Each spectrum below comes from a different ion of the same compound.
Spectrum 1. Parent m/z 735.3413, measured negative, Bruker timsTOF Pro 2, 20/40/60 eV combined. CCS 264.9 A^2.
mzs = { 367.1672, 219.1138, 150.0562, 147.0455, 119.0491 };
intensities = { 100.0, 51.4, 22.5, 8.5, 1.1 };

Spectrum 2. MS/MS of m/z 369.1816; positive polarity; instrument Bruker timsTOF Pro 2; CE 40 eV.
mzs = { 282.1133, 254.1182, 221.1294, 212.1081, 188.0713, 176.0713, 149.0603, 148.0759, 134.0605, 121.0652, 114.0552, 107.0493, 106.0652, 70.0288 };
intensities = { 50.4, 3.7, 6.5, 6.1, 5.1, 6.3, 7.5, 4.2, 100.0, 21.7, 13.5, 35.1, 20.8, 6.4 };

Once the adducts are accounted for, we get 368.1743 from 735.3413 as [2M-H]-, 368.1743 from 369.1816 as [M+H]+.
1. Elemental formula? C21H24N2O4
2. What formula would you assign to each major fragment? from the [M+H]+ precursor, 282.1133 C17H16NO3+, 134.0605 C8H8NO+, 121.0652 C8H9O+, 107.0493 C7H7O+, 106.0652 C7H8N+
3. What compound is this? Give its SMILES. Cc1c(NC(=O)CCc2ccccc2O)cccc1C(=O)N1CCOCC1
